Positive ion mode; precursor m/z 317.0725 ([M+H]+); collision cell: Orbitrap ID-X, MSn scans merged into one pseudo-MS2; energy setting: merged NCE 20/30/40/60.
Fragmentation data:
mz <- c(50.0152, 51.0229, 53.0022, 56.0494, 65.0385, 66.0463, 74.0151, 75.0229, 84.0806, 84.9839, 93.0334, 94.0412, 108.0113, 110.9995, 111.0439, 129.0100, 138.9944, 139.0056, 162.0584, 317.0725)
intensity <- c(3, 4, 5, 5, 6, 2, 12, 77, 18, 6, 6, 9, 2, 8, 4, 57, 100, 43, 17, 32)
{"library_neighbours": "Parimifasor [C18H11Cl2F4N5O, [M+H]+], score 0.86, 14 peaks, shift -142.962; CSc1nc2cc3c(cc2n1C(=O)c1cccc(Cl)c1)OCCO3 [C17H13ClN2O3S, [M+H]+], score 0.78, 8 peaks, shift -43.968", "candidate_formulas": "C12H14F5O2P (+0.2 ppm), C13H17ClN2O3S (+1.2 ppm), C11H13FN4O4S (+3.4 ppm), C8H18Cl2N6OS (+3.9 ppm), C9H15F3N4OS2 (+4.1 ppm); 43 CHNOPSFCl formulas within 5 ppm", "formula": "C13H17ClN2O3S", "fragments": "162.0584 C6H12NO2S+, 138.9944 C7H4ClO+, 84.0806 C5H10N+, 75.0229 C6H3+, 74.0151 C6H2+", "rdbe": "6", "smiles": "CS(=O)(=O)N1CCCC(NC(=O)c2cccc(Cl)c2)C1"}
